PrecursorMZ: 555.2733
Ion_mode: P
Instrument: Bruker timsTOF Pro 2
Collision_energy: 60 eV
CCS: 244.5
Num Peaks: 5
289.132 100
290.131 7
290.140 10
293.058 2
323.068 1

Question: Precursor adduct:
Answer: [2M+Na]+
Question: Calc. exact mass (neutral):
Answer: 266.1419
Question: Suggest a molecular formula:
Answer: C17H18N2O
Question: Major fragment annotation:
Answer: 289.132 C17H18N2NaO+
